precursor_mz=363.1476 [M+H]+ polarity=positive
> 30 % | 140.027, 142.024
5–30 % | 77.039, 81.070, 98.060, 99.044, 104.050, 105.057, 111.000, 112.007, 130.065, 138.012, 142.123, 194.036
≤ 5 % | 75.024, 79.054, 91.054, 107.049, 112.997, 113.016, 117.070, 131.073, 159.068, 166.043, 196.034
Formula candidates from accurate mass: C19H23ClN2O3 (+1.7 ppm), C13H21F2N6O2P (-7.9 ppm), C16H22F3N2O2P (+8.9 ppm); 96 CHNOPSFCl formulas within 10 ppm. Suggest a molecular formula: C19H23ClN2O3. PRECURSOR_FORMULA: C19H24ClN2O3+. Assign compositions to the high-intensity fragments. 142.123 C8H16NO+; 140.027 C7H7ClN+; 105.057 C7H7N+. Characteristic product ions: 77.039 = phenyl. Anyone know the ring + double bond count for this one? 9. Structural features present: amide, lactam, benzene ring, morpholine, aryl chloride. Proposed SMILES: O=C1CC(C(=O)N2CCOC3CCCCC32)CN1c1ccc(Cl)cc1. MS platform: Bruker timsTOF Pro 2. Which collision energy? 60 eV. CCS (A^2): 190.2.
